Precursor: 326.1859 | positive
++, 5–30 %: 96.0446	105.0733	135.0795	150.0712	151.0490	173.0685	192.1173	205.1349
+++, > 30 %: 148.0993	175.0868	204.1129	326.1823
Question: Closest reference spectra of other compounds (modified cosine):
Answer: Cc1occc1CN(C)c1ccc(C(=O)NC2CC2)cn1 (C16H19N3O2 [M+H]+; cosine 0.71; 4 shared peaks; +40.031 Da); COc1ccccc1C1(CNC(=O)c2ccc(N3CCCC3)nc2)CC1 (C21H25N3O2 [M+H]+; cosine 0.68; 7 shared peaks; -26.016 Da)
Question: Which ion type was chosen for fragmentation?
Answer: [M+H]+
Question: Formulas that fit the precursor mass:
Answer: C19H23N3O2 (-1.2 ppm), C7H20F5N9 (+7.5 ppm), C11H24FN5O5 (+7.6 ppm), C11H28ClN7S (-9.0 ppm), C14H29FNO4P (-9.8 ppm); 27 CHNOPSFCl formulas within 10 ppm
Question: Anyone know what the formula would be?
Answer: C19H23N3O2
Question: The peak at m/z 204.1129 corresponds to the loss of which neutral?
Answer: C8H10O
Question: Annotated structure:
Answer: Cc1cc(CN(C)C(=O)NCC2C3CCc4ccccc4C32)no1
Question: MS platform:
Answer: Bruker timsTOF Pro 2
Question: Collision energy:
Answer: 40 eV
Question: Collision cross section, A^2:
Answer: 185.5
